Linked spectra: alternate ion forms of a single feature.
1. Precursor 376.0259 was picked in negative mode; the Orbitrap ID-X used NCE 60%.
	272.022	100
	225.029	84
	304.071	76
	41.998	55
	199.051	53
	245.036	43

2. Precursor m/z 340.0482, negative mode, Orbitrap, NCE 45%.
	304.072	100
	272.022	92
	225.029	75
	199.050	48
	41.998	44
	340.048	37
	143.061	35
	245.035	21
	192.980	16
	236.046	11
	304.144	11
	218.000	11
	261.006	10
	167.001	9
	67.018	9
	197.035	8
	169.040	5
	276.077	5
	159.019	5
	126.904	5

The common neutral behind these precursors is 341.0565 from 376.0259 as [M+Cl]-, 341.0555 from 340.0482 as [M-H]-.
Assigned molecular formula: C17H12ClN3O3. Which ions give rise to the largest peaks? from the [M-H]- precursor, 304.072 C17H10N3O3-, 272.022 C13H7ClN3O2-, 225.029 C12H5N2O3-, 199.050 C11H7N2O2-, 41.998 CNO-. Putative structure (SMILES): O=C(Nc1ccc(NC(=O)c2ccco2)c(Cl)c1)c1cccnc1. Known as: N-[3-chloro-4-(2-furoylamino)phenyl]nicotinamide.
